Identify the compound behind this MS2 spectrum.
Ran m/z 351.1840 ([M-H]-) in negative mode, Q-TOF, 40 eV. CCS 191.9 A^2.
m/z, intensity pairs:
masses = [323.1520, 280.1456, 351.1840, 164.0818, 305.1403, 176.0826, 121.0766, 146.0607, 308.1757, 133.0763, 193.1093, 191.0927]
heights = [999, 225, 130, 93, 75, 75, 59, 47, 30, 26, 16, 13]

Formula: C20H24N4O2
Smiles: NC(=O)c1c[nH]nc1C1CCCN(C(=O)c2ccc(C3CCC3)cc2)C1
